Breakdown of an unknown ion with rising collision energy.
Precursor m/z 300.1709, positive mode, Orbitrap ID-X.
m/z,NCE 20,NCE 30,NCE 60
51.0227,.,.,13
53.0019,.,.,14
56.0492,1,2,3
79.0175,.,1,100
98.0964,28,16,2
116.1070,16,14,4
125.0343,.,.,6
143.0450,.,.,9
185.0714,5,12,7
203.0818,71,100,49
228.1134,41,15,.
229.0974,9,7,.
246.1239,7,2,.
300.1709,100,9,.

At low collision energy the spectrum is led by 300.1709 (C17H22N3O2+); at high energy, 79.0175 (C5H3O+) takes over.
{"adduct": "[M+H]+", "fragments": "228.1134 C13H14N3O+; 203.0818 C11H11N2O2+; 185.0714 C11H9N2O+; 116.1070 C6H14NO+; 98.0964 C6H12N+; 79.0175 C5H3O+; 53.0019 C3HO+; 51.0227 C4H3+", "formula": "C17H21N3O2", "smiles": "CCC1CN(C(=O)c2cc(Cc3ccccc3)[nH]n2)CCO1"}
